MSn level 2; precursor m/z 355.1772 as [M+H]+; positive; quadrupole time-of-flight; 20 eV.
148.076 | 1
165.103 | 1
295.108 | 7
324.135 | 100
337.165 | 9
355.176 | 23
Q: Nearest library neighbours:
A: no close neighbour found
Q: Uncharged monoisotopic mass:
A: 354.1692
Q: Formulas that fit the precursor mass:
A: C19H22N4O3 (+2.1 ppm), C14H28FN2O5P (-5.8 ppm), C16H32ClO4P (-7.8 ppm); 51 CHNOPSFCl formulas within 10 ppm
Q: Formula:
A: C19H22N4O3
Q: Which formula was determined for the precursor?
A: C19H23N4O3+
Q: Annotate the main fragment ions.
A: 337.165 C19H21N4O2+; 324.135 C18H18N3O3+; 295.108 C17H15N2O3+
Q: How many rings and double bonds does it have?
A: 11
Q: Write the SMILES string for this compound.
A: c1(C(=O)NC)ccc(CNC(=O)NCc2ccc(C(=O)NC)cc2)cc1
